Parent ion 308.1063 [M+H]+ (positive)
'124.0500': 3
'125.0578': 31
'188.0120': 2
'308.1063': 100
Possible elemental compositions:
C14H17N3O3S (-0.1 ppm), C12H19F2N3S2 (+0.6 ppm), C17H13F4N (+2.0 ppm); 25 CHNOPSFCl formulas within 5 ppm
Which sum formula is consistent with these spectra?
C14H17N3O3S
Product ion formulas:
125.0578 C5H7N3O+
Which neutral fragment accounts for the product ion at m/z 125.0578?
C9H11O2S
Best-matching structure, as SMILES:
COc1ncc(NS(=O)(=O)c2c(C)cc(C)cc2C)cn1
Which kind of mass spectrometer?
Orbitrap ID-X
Which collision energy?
20% (normalized)
